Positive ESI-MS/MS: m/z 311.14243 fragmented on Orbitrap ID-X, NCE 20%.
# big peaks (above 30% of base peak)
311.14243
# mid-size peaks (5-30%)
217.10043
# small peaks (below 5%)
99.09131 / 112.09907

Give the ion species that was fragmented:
[M+H]+
Deduce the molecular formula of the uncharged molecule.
C15H22N2O3S
Assign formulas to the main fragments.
217.10043 C9H17N2O2S+; 112.09907 C6H12N2+; 99.09131 C5H11N2+
Substructures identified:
tertiary amine, sulfonamide, benzene ring, piperazine
Predicted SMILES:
O=S(=O)(C1CC1)N1CCN(CCOc2ccccc2)CC1
Record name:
1-(cyclopropanesulfonyl)-4-(2-phenoxyethyl)piperazine
